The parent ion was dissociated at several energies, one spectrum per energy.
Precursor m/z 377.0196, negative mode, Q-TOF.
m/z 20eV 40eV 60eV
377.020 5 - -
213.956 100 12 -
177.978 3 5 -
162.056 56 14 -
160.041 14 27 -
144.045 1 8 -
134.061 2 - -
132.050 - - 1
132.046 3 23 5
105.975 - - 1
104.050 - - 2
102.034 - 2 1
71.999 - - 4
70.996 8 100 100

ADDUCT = [M-H]-
FRAGMENTS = 213.956 C8H5ClNS2-; 162.056 C9H8NO2-; 132.046 C8H6NO-
FORMULA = C17H15ClN2O2S2
SMILES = Cc1nc(-c2ccc(Cl)s2)sc1C(=O)NCc1cccc(CO)c1
NAME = 2-(5-chlorothiophen-2-yl)-N-{[3-(hydroxymethyl)phenyl]methyl}-4-methyl-1,3-thiazole-5-carboxamide
